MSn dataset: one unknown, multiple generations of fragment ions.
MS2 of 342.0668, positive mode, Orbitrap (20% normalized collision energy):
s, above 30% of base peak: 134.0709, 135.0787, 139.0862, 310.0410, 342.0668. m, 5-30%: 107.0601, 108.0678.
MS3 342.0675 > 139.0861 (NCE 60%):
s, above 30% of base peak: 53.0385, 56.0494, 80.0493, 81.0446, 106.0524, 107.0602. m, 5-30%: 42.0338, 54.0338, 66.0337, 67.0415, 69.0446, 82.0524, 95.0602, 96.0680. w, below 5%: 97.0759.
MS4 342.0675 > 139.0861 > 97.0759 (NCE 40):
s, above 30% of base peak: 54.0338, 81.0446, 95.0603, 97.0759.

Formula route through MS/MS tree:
C14H17ClN3O3S+ -(C7H6ClNO2S)-> C7H11N2O+ -(C2H2O)-> C5H9N2+
Adduct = [M+H]+
Formula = C14H16ClN3O3S
Smiles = COC1(c2nccn2C)CN(S(=O)(=O)c2cccc(Cl)c2)C1
